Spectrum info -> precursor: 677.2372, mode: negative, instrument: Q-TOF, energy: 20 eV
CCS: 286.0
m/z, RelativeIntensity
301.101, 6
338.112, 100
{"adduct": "[2M-H]-", "formula": "C18H17N3O4"}
